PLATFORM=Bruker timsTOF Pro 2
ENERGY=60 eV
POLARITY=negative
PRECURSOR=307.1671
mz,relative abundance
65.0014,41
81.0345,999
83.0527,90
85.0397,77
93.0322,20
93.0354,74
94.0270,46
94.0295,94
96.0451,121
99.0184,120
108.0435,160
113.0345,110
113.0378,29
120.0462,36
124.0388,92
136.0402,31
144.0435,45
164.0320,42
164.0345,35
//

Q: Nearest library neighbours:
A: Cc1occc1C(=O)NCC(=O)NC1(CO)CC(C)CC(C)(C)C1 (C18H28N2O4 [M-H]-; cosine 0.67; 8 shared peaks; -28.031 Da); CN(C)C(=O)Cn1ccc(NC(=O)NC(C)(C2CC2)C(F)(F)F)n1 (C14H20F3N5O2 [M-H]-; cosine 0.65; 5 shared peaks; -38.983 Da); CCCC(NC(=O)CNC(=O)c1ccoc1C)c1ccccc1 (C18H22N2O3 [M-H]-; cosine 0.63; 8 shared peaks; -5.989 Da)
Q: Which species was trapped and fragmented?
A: [M-H]-
Q: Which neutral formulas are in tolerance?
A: C13H25FN2O5 (-1.2 ppm), C16H24N2O4 (+2.5 ppm), C14H29O5P (-2.9 ppm), C15H29ClO4 (-3.4 ppm), C16H25ClN4 (-7.8 ppm); 22 CHNOPSFCl formulas within 10 ppm
Q: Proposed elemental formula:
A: C16H24N2O4
Q: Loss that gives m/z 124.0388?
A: C10H17NO2
Q: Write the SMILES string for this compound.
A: Cc1occc1C(=O)NCC(=O)NCC1(O)CCCCCC1
